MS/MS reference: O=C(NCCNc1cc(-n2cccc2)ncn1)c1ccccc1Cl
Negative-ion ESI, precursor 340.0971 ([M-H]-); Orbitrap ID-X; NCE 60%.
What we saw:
S, >30%:
41.998 [CNO-] 159.068 [C8H7N4-]
M, 5-30%:
65.014 [C3HN2-]
W, <5%:
68.025 92.025 [C4H2N3-]
